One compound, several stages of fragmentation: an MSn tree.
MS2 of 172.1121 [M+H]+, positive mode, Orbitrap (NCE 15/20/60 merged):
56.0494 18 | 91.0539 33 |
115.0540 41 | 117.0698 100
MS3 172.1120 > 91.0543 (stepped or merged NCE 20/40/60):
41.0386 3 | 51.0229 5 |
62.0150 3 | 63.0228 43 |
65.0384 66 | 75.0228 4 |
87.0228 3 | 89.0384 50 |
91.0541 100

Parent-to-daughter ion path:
C12H14N+ -(C5H7N)-> C7H7+
FORMULA: C12H13N
CLASS: Benzenoids > Indanes
NAME: rasagiline
SMILES: C#CCNC1CCc2ccccc21
